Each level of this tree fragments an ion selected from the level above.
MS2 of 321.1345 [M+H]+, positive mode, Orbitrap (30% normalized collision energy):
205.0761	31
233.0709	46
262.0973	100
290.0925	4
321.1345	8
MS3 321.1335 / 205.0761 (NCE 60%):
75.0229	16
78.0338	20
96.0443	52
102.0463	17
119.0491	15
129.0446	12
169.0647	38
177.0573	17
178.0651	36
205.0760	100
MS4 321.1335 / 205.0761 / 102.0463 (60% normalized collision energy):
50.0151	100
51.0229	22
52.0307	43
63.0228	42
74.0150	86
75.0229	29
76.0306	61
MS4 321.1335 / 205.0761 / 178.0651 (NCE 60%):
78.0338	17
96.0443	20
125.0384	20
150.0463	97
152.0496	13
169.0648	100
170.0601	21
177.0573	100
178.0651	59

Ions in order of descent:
C18H17N4O2+, minus C4H8N2O2 gives C14H9N2+, minus CHN gives C13H8N+
{"formula": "C18H16N4O2", "smiles": "CNC(=O)CNC(=O)c1cc(-c2ccccn2)nc2ccccc12"}
